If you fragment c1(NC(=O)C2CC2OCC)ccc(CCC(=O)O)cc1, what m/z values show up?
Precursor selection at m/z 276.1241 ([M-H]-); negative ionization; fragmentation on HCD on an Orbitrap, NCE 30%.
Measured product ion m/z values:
276.1234 <100>, 204.1021 <58>
230.1179 <33>, 83.0133 <26>
120.0813 <25>, 232.1335 <21>
164.0710 <7>, 55.0184 <5>
92.0501 <4>, 118.0658 <4>
59.0133 <4>, 186.0918 <3>
202.0866 <2>, 127.0758 <2>
176.1077 <2>
